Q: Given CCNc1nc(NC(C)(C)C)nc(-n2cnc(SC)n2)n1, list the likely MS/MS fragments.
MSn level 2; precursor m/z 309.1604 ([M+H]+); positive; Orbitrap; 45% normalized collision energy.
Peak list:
**> 30 %** 138.0770 [C5H8N5+] 165.0880 253.0977 [C8H13N8S+] 226.0869
**5–30 %** 180.0991 71.0600 156.0877 96.0553 183.0447 208.0395 [C6H6N7S+] 309.1593 [C12H21N8S+] 89.0164 211.0756 68.0240 [C2H2N3+] 97.0104 188.0933
